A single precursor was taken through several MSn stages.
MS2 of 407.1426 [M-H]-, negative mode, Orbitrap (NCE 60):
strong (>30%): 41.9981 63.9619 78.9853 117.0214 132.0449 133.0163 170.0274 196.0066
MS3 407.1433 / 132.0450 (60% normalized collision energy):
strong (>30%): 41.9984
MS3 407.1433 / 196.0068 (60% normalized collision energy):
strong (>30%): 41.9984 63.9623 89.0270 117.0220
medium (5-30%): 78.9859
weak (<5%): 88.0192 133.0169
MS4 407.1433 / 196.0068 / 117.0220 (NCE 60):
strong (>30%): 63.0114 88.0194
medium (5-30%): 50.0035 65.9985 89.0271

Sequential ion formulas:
C23H23N2O3S-, minus C15H17NO2S gives C8H6NO-
C23H23N2O3S-, minus C15H17N gives C8H6NO3S-, minus CH3O2S gives C7H3NO-
- Proposed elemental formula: C23H24N2O3S
- What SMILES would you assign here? CS(=O)(=O)c1cccc(NC(=O)N2CCC(c3cccc4ccccc34)CC2)c1
